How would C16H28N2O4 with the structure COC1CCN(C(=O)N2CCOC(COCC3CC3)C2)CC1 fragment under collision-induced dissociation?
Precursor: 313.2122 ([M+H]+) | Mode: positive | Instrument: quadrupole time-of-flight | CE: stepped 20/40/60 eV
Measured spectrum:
70.0659:9 71.0499:2 82.0659:6 84.0812:2 88.0400:5 96.0813:2 98.0970:4 100.0765:6 110.0605:5 114.0555:8 142.0867:100 144.0661:8 198.1134:2 227.1396:5 241.1551:32 259.1657:51 313.2127:56
